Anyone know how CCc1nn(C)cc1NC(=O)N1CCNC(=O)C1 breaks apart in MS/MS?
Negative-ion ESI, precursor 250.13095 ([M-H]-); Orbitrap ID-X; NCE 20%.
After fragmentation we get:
mz,abundance,Annotation
99.05582,100,C4H7N2O-
250.13055,47,C11H16N5O2-
41.99801,36,CNO-
124.08737,17,C6H10N3-
95.02437,3,
70.02937,2,C3H4NO-
